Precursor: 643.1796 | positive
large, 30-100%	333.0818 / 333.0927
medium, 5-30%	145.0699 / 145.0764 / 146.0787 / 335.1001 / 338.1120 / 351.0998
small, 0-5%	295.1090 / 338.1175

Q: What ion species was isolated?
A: [2M+Na]+
Q: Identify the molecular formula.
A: C17H14N2O4
Q: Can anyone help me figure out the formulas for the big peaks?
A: 145.0764 C9H9N2+
Q: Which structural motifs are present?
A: ester, benzene ring, pyridine, imidazole
Q: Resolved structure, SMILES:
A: Cc1ccc2nc(COC(=O)c3ccc4c(c3)OCO4)cn2c1
Q: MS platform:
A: Bruker timsTOF Pro 2
Q: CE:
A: 20/40/60 eV combined
Q: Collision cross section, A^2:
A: 248.4
